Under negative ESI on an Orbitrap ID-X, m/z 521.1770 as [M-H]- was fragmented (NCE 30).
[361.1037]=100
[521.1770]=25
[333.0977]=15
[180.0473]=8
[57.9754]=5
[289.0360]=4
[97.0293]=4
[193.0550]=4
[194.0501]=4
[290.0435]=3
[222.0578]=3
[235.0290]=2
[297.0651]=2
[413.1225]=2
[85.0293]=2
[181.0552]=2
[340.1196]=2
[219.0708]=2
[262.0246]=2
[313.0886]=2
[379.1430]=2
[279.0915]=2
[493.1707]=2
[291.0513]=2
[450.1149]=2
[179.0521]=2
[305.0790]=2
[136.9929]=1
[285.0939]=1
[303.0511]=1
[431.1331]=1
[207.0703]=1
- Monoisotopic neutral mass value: 522.1861
- Determine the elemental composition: C23H28F2N6O4S
- Which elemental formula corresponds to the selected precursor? C23H27F2N6O4S-
- Fragmentation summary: 194.0501 C7H8N5S-, 97.0293 C5H5O2-
- SMILES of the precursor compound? CCCSc1nc(NC2CC2c2ccc(F)c(F)c2)c2nnn(C3CC(OCCO)C(O)C3O)c2n1
- Identity: Ticagrelor
